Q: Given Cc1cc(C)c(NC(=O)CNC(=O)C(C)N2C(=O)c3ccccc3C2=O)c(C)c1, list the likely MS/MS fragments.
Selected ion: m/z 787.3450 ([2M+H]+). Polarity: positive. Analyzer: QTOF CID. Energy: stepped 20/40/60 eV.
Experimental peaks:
# dominant (above 30% of base peak)
394.177 [C22H24N3O4+] 174.055 [C10H8NO2+] 136.113 [C9H14N+] 259.072 [C13H11N2O4+]
# intermediate (5-30%)
202.050 [C11H8NO3+] 231.077 [C12H11N2O3+]
CCS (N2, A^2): 267.7
